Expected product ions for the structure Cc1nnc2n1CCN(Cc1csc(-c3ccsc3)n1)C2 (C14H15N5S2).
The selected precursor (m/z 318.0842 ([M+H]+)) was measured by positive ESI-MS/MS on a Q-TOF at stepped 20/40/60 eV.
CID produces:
abundant (above 30% of base peak):
138.0907 [C6H10N4+] 179.9943 [C8H6NS2+] 318.0845 [C14H16N5S2+]
less abundant (5-30%):
70.9952 110.0066 [C5H4NS+] 110.0718 [C5H8N3+] 123.0673 [C5H7N4+] 137.0829 [C6H9N4+]
Collision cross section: 163.7
